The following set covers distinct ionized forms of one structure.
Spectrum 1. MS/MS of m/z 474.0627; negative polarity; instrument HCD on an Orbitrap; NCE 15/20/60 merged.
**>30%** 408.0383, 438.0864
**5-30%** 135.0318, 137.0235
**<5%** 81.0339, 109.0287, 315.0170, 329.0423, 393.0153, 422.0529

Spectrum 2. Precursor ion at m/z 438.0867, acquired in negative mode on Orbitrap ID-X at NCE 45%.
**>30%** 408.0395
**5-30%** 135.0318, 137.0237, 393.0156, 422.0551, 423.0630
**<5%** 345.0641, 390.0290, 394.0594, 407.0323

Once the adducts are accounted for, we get 439.0933 from 474.0627 as [M+Cl]-; 439.0940 from 438.0867 as [M-H]-.
FORMULA: C22H18ClN3O5
FRAGMENTS: from the [M-H]- precursor, 423.0630 C21H14ClN3O5-; 422.0551 C21H13ClN3O5-; 408.0395 C20H11ClN3O5-; 407.0323 C20H10ClN3O5-; 394.0594 C20H13ClN3O4-
SMILES: COc1cc(C(=O)Nc2ccc(Cl)c(-c3nc4ncccc4o3)c2)cc(OC)c1OC
